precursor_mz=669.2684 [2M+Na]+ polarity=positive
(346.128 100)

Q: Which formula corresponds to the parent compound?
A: C17H17N5O2
Q: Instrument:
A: Bruker timsTOF Pro 2
Q: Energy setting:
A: stepped 20/40/60 eV
Q: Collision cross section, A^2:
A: 258.9
